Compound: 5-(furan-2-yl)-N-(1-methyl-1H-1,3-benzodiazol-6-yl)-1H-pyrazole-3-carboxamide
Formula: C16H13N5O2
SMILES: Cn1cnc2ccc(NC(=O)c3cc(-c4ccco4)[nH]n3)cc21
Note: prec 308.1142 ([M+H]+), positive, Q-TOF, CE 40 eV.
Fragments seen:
- s [> 30 %]: 174.067 [C9H8N3O+] / 148.088 [C8H10N3+]
- m [5–30 %]: 161.035 [C8H5N2O2+] / 308.114 [C16H14N5O2+] / 149.082 / 107.061 [C6H7N2+] / 135.056 [C7H7N2O+] / 147.080 / 133.040 [C7H5N2O+] / 252.114
- w [≤ 5 %]: 80.050 / 146.072 [C8H8N3+]
CCS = 178.4
